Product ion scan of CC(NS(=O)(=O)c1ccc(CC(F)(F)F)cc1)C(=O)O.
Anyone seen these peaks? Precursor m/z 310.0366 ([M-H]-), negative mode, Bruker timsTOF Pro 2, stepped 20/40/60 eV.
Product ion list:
310.0366	64	C11H11F3NO4S-
290.0305	17	C11H10F2NO4S-
238.0160	73	C8H7F3NO2S-
223.0050	100	C8H6F3O2S-
202.9980	2	C8H5F2O2S-
175.0380	6
174.0534	7
159.0429	75	C8H6F3-
68.9965	7	CF3-
CCS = 165.2
